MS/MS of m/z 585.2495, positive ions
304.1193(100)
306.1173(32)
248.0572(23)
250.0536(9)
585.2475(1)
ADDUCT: [2M+Na]+
FORMULA: C14H20ClN3O
INSTRUMENT: Bruker timsTOF Pro 2
COLLISION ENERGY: stepped 20/40/60 eV
CCS: 255.5
